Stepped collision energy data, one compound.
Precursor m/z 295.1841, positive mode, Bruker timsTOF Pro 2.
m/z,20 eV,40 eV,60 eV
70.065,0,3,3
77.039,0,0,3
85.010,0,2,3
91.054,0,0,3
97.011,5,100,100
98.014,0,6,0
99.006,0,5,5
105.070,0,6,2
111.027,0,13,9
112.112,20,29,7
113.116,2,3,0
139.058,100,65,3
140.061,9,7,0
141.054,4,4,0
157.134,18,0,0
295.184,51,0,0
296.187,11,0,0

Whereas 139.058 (C8H11S+) is the most intense fragment under gentle conditions, 97.011 (C5H5S+) prevails under harsh ones.
Adduct: [M+H]+
Fragments: 157.134 C8H17N2O+, 139.058 C8H11S+, 112.112 C7H14N+, 97.011 C5H5S+
Formula: C16H26N2OS
Smiles: CC1CCN(CC(=O)NC(c2cccs2)C(C)C)CC1
